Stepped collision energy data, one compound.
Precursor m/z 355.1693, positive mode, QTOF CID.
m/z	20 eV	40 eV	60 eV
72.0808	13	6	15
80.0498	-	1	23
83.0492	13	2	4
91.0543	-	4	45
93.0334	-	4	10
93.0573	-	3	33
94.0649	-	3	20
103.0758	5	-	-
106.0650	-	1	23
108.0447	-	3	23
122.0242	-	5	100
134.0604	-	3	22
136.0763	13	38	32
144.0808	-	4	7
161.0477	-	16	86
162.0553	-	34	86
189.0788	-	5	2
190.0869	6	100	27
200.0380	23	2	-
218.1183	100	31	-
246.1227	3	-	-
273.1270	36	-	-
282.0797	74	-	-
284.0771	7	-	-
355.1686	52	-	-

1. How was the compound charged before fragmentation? [M+H]+
2. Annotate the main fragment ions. 282.0797 C13H16NO4S+; 273.1270 C12H21N2O3S+; 218.1183 C13H16NO2+; 200.0380 C8H10NO3S+; 190.0869 C11H12NO2+; 162.0553 C9H8NO2+; 161.0477 C9H7NO2+; 136.0763 C8H10NO+
3. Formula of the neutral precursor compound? C17H26N2O4S
4. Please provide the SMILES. CCOc1ccc(S(=O)(=O)N(CC)CC)cc1NC(=O)C1CCC1
